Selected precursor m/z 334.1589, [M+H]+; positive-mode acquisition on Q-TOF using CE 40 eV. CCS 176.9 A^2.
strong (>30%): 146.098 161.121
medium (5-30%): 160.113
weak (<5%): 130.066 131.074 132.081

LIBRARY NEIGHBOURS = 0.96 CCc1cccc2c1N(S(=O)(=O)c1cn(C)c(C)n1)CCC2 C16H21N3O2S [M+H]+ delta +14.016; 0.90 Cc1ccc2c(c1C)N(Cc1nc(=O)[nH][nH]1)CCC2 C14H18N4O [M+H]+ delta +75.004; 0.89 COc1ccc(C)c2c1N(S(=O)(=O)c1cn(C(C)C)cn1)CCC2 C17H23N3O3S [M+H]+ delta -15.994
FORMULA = C17H23N3O2S
FRAGMENTS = 161.121 C11H15N+, 160.113 C11H14N+, 146.098 C10H12N+, 132.081 C9H10N+
SMILES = CCc1cccc2c1N(S(=O)(=O)c1cn(C(C)C)cn1)CCC2
